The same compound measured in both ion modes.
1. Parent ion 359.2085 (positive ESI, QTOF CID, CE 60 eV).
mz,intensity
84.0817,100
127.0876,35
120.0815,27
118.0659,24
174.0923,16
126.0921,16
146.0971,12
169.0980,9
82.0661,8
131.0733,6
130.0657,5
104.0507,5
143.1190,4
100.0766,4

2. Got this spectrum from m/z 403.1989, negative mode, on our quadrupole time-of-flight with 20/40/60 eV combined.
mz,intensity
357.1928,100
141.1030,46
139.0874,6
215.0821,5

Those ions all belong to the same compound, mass 358.2012 from 359.2085 as [M+H]+, 358.2007 from 403.1989 as [M+HCOO]-.
1. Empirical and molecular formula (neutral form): C19H26N4O3
2. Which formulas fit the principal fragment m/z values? from the [M+HCOO]- precursor, 357.1928 C19H25N4O3-; 215.0821 C12H11N2O2-; 141.1030 C7H13N2O-; 139.0874 C7H11N2O-
3. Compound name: 3-acetamido-N-(5-methyl-2-oxo-1-phenylpyrrolidin-3-yl)piperidine-1-carboxamide
4. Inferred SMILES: CC(=O)NC1CCCN(C(=O)NC2CC(C)N(c3ccccc3)C2=O)C1
